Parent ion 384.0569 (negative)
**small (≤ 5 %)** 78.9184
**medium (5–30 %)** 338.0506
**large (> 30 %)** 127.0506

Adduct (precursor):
[M+HCOO]-
Give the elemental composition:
C14H18BrN3O2
Any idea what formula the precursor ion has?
C15H19BrN3O4-
Top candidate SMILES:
CC(=O)NCCNC(=O)NC1CC1c1ccccc1Br
Instrument:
Bruker timsTOF Pro 2
Collision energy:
20 eV
Collision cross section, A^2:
197.4
